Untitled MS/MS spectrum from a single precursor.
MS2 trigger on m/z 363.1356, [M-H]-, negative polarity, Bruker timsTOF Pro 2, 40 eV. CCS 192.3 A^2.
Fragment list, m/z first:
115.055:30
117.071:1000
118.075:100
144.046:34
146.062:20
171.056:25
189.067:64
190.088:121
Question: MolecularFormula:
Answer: C21H20N2O4
Question: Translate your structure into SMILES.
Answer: O=C(O)C1CN(C(=O)CN2Cc3ccccc3C2=O)CC1c1ccccc1
